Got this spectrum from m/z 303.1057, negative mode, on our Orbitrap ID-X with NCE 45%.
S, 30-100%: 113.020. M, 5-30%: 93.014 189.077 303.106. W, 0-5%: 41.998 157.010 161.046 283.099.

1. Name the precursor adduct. [M-H]-
2. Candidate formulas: C15H14F2N4O (-1.9 ppm), C12H20F4O2S (+3.2 ppm), C10H20N6OS2 (-3.4 ppm), C12H23F3OS2 (-4.2 ppm); 24 CHNOPSFCl formulas within 5 ppm
3. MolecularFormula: C15H14F2N4O
4. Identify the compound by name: 3,5-DIFLUORO-N-[2-(PYRROLIDIN-1-YL)PYRIMIDIN-5-YL]BENZAMIDE
5. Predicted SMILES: O=C(Nc1cnc(N2CCCC2)nc1)c1cc(F)cc(F)c1
